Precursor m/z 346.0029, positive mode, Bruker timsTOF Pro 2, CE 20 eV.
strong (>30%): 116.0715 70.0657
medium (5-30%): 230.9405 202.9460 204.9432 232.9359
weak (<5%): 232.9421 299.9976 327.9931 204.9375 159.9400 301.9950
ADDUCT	[M+H]+
FORMULA	C11H12BrN3O5
SMILES	O=C(O)C1CCCN1C(=O)Cn1cc(Br)c(=O)[nH]c1=O
